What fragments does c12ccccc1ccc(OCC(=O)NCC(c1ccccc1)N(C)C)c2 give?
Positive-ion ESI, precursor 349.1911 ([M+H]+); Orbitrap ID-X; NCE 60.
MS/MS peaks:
{"peaks": [[46.065,9,"C2H8N+"],[91.054,13,"C7H7+"],[103.054,7,"C8H7+"],[105.070,52,"C8H9+"],[115.054,11,"C9H7+"],[117.057,20,"C8H7N+"],[117.070,33,"C9H9+"],[118.077,12,"C9H10+"],[120.080,35,"C8H10N+"],[128.062,7,"C10H8+"],[129.070,100,"C10H9+"],[130.065,9,"C9H8N+"],[132.081,64,"C9H10N+"],[145.065,24,"C10H9O+"],[155.060,32,"C10H7N2+"],[157.065,87,"C11H9O+"]]}
